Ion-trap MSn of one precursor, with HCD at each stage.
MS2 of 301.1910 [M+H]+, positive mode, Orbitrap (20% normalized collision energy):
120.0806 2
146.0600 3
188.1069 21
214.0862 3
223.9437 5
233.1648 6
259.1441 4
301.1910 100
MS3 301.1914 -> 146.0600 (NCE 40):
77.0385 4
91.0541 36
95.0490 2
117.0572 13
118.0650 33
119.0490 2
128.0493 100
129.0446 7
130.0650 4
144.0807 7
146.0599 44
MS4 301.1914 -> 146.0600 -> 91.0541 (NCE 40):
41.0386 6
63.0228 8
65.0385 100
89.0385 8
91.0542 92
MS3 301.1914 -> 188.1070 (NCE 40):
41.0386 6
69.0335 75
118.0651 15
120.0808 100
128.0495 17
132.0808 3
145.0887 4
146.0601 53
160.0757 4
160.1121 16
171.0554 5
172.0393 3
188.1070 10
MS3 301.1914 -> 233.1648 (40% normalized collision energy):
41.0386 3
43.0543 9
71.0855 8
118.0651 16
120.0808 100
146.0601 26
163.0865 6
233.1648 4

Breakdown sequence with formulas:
C18H25N2O2+ -(C9H17NO)-> C9H8NO+ -(C2HNO)-> C7H7+
C18H25N2O2+ -(C6H11NO)-> C12H14NO+
C18H25N2O2+ -(C4H4O)-> C14H21N2O+
Deduce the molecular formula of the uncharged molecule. C18H24N2O2
Give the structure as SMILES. CC(C)CCNC(=O)c1cccc2c1CCN2C(=O)C1CC1
Library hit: 1-CYCLOPROPANECARBONYL-N-(3-METHYLBUTYL)-2,3-DIHYDRO-1H-INDOLE-4-CARBOXAMIDE
